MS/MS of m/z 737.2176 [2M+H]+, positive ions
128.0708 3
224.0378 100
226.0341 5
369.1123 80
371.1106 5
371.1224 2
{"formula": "C16H20N2O6S", "groups": "carboxylic acid, amide, aniline nitrogen, sulfonamide, benzene ring, morpholine", "smiles": "c1cc(N2CCCS2(=O)=O)ccc1C(=O)N1CCOC(CC(=O)O)C1", "instrument": "Bruker timsTOF Pro 2", "collision_energy": "40 eV", "ccs": "255.8"}
